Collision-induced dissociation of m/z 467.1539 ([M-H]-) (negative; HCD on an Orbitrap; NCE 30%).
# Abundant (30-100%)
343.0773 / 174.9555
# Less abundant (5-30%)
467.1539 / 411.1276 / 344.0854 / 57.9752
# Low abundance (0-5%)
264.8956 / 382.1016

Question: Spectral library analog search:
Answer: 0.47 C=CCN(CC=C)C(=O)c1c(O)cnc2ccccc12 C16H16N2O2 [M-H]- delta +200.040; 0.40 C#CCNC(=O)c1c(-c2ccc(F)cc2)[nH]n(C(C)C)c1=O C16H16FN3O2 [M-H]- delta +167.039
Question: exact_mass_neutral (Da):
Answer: 468.1620
Question: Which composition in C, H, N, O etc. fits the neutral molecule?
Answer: C27H24N4O2S
Question: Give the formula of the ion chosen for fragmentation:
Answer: C27H23N4O2S-
Question: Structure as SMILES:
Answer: c1(NC(=O)c2ccc3ccccc3c2)ccccc1-c1cn2c(CN3CCC(O)C3)csc2n1
